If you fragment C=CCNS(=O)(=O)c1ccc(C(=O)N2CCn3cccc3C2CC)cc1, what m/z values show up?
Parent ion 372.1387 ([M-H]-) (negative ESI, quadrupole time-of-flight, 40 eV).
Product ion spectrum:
# Peak m/z;Intensity;ion
131.0739;0.35;C9H9N-
132.0819;0.22;C9H10N-
159.0685;0.61;C10H9NO-
195.0364;0.95;C9H9NO2S-
253.1348;0.56;C16H17N2O-
267.1381;0.32;
269.1307;0.14;
308.1763;1.00;
